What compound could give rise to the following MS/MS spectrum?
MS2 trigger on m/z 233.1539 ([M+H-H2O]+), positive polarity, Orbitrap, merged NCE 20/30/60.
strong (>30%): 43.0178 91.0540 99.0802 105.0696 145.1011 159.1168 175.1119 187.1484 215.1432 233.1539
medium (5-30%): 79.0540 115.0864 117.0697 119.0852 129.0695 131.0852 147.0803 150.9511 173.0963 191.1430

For [M+H-H2O]+ the neutral molecule weighs 233.1539 + 17.0033 = 250.1572.
Tolerance 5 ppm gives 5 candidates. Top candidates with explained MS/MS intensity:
C15H22O3 +1.2 ppm, 94%
C8H22N6OS -1.6 ppm, 3%
C12H23FO4 -3.4 ppm, 34%
C10H23ClN4O +4.6 ppm, 20%
Assigning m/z 191.1430 as C13H19O+ works for C15H22O3; the same peak has no subformula in C12H23FO4.
Final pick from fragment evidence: C15H22O3, at +1.2 ppm, RDBE 5.
Fragment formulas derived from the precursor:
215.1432 C15H19O+, loss of water (H2O)
187.1484 C14H19+, loss of CH2O2
175.1119 C12H15O+, loss of C3H6O
159.1168 C12H15+, loss of C3H6O2 (methyl acetate or propionic acid)
145.1011 C11H13+, loss of C4H8O2
105.0696 C8H9+, loss of C7H12O2
99.0802 C6H11O+, loss of C9H10O
91.0540 C7H7+, loss of C8H14O2
43.0178 C2H3O+, loss of C13H18O
Substructure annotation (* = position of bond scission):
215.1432 *C1(C)CCC2(*)C(C)=CC(=O)C(=C(C)C)CC12
99.0802 *CC(C(*)=O)=C(C)C
On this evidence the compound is Aerugidiol (C15H22O3), SMILES CC1=CC(=O)C(=C(C)C)CC2C(C)(O)CCC12O.
